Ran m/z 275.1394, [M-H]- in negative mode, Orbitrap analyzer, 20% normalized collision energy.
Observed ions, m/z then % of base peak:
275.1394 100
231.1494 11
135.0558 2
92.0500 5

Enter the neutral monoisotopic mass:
276.1474
Suggest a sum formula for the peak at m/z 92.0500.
C6H6N-
Neutral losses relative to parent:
CO2 (carbon dioxide) to 231.1494
State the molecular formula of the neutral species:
C15H20N2O3
Connectivity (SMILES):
Cc1cc(C(=O)N2CCC(CCC(=O)O)CC2)ccn1
